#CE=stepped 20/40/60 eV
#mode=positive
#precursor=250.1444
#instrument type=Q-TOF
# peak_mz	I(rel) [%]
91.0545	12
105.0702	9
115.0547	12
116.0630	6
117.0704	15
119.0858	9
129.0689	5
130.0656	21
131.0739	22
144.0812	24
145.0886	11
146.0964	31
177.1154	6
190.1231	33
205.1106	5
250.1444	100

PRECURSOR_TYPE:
[M+H]+
Enter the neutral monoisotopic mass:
249.1365
Annotated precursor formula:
C14H20NO3+
Assign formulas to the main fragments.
190.1231 C12H16NO+, 146.0964 C10H12N+, 144.0812 C10H10N+, 131.0739 C9H9N+, 130.0656 C9H8N+, 117.0704 C9H9+, 115.0547 C9H7+, 91.0545 C7H7+
Propose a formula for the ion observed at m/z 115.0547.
C9H7+
Can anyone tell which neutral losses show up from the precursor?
C2H4O2 (acetic acid) to 190.1231
Which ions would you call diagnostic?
91.0545 = benzyl/tropylium
Which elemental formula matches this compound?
C14H19NO3
Calculate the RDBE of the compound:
6
Identify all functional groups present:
carboxylic acid; tertiary amine; benzene ring; morpholine
Enter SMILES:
Cc1ccccc1C1CN(CCC(=O)O)CCO1
